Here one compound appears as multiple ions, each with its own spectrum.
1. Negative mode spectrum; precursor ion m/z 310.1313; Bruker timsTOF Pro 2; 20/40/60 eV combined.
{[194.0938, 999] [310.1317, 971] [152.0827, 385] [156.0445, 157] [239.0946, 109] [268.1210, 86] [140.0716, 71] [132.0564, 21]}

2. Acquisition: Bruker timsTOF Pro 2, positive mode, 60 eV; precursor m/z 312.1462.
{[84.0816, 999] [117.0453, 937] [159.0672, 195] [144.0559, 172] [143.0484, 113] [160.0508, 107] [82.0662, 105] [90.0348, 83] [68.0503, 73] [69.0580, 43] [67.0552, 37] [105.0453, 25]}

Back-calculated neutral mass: 311.1386 from 310.1313 as [M-H]-; 311.1389 from 312.1462 as [M+H]+.
formula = C16H17N5O2
fragments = from the [M-H]- precursor, 268.1210 C14H14N5O-, 239.0946 C13H11N4O-, 194.0938 C9H12N3O2-, 152.0827 C7H10N3O-
smiles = CC(=O)N1CCC(C)(c2nc(-c3nccc4[nH]ccc34)no2)C1
name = 1-[3-methyl-3-(3-{1H-pyrrolo[3,2-c]pyridin-4-yl}-1,2,4-oxadiazol-5-yl)pyrrolidin-1-yl]ethan-1-one
